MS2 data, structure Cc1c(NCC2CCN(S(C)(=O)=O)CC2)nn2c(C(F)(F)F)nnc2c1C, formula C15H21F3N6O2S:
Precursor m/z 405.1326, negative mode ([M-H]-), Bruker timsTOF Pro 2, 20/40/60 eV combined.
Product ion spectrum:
dominant, above 30% of base peak: 405.133, 327.156
intermediate, 5-30%: 215.055, 188.044, 230.066, 214.047
minor, below 5%: 93.997, 213.039
CCS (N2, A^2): 191.6
